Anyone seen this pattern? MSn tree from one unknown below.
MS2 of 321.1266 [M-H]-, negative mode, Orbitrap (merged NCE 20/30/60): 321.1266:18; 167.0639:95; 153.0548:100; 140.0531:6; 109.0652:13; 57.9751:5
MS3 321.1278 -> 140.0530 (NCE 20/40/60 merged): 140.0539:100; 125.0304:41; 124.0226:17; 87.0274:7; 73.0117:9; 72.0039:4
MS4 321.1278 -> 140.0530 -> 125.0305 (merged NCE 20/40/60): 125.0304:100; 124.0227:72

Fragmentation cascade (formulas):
C16H21N2O3S- -(C9H11NO3)-> C7H10NS- -(CH3)-> C6H7NS-
Question: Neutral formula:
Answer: C16H22N2O3S
Question: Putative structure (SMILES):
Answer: c1(NC(=O)C2CCCCC2C(=O)O)nc2c(s1)CC(C)CC2
